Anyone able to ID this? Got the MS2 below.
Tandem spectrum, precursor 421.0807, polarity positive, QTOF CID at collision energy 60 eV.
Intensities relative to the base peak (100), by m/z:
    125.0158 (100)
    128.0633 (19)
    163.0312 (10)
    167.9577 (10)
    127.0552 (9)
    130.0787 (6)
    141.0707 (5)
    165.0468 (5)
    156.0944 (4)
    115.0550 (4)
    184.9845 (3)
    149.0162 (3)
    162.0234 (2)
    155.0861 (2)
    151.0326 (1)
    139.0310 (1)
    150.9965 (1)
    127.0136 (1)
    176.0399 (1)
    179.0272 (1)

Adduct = [M+H]+
Neutral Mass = 420.0733
Precursor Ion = C20H22ClN2O2S2+
Fragments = 167.9577 C6H2NOS2+, 165.0468 C10H10Cl+, 163.0312 C10H8Cl+, 141.0707 C11H9+, 130.0787 C10H10+, 128.0633 C10H8+, 127.0552 C10H7+, 125.0158 C7H6Cl+
Diagnostic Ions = 125.0158 = chlorobenzyl
Formula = C20H21ClN2O2S2
Rdbe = 11
Groups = thioether; benzene ring; thiophene; pyrimidine; aryl chloride
Smiles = CCn1c(SC(c2ccc(Cl)cc2)C2CCOCC2)nc2ccsc2c1=O
Name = 2-{[(4-chlorophenyl)(oxan-4-yl)methyl]sulfanyl}-3-ethyl-3H,4H-thieno[3,2-d]pyrimidin-4-one
